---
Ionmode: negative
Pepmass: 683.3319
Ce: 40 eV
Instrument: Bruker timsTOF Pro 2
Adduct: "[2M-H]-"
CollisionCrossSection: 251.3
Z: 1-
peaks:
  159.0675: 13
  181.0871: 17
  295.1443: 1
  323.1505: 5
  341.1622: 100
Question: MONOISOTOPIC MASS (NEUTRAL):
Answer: 342.1692
Question: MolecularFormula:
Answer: C18H22N4O3
Question: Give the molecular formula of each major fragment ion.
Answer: 341.1622 C18H21N4O3-; 181.0871 C10H13O3-; 159.0675 C8H7N4-
Question: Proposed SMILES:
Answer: O=C(CC1(C(=O)O)CCCCCC1)Nc1cccc(-n2ccnn2)c1
